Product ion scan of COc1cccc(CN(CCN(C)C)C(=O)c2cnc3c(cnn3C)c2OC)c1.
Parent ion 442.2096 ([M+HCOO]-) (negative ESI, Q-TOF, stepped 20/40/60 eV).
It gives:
382.1878:1000 C20H24N5O3-
337.1296:138 C18H17N4O3-
147.0438:118 C9H7O2-
292.0964:54
175.0387:37
364.1771:28 C20H22N5O2-
203.0572:25 C9H7N4O2-
277.0727:21
CCS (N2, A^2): 210.9
